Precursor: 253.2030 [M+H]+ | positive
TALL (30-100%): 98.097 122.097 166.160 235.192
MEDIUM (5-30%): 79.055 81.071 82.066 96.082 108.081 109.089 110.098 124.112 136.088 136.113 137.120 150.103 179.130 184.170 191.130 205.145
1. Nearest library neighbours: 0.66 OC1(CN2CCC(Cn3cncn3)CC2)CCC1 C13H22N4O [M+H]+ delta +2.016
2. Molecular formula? C13H24N4O
3. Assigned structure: C1CN(CC(C)(O)CC)CCC1Cn1cncn1
4. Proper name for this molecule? 2-methyl-1-{4-[(1H-1,2,4-triazol-1-yl)methyl]piperidin-1-yl}butan-2-ol
5. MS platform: Bruker timsTOF Pro 2
6. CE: 40 eV
7. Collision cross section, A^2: 161.6
